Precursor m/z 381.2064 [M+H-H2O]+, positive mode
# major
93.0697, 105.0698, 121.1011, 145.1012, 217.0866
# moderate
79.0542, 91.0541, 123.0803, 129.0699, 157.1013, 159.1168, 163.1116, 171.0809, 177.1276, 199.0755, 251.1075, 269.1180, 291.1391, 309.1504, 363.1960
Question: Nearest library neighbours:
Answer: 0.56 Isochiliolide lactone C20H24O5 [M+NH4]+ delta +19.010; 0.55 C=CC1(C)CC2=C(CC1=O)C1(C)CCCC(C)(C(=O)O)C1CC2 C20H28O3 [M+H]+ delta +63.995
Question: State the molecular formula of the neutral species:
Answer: C24H30O5
Question: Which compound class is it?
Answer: Fatty alcohols
Question: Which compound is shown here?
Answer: beraprost
Question: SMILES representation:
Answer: CC#CCC(C)C(O)C=CC1C(O)CC2Oc3c(CCCC(=O)O)cccc3C21
Question: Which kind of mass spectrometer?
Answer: Orbitrap ID-X
Question: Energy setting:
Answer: merged NCE 20/30/60
